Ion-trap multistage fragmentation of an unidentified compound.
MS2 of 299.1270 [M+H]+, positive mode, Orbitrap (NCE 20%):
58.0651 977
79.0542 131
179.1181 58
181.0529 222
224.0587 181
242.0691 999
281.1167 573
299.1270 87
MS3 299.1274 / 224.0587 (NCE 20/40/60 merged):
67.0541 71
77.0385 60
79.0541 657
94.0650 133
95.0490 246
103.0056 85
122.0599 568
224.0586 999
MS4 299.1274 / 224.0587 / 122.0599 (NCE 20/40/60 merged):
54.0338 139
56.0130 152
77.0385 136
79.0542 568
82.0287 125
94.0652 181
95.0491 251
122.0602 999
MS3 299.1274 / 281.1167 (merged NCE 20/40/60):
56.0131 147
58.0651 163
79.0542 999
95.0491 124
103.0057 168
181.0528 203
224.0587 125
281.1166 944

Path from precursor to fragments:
C13H20ClN4O2+, minus C3H9NO gives C10H11ClN3O+, minus C3H3ClN2 gives C7H8NO+
C13H20ClN4O2+, minus H2O gives C13H18ClN4O+
Q: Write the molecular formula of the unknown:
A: C13H19ClN4O2
Q: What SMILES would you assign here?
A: O=C(NC1CC(Cn2cc(Cl)cn2)CC1O)N1CCC1
